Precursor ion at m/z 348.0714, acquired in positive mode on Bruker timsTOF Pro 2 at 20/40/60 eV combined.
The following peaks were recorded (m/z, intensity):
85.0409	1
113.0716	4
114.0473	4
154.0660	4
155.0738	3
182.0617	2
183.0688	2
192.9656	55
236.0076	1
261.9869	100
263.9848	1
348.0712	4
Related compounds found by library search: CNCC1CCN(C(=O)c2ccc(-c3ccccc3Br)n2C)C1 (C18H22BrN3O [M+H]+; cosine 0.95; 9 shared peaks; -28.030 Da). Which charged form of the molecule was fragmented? [M+H]+. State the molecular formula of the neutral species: C16H18BrN3O. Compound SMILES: Cn1c(C(=O)N2CCC(N)C2)ccc1-c1ccc(Br)cc1. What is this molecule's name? (3R)-1-[5-(4-bromophenyl)-1-methyl-1H-pyrrole-2-carbonyl]pyrrolidin-3-amine.
